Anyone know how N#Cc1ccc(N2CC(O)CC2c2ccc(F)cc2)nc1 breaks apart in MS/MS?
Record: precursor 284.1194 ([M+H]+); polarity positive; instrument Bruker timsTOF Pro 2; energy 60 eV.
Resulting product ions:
mass/charge Relative
76.019 21
92.037 6
103.029 100
105.045 16
109.045 15
117.045 9
125.039 6
127.055 31
132.056 13
143.061 6
144.057 19
145.048 12
146.054 81
156.056 34
162.071 12
170.072 8
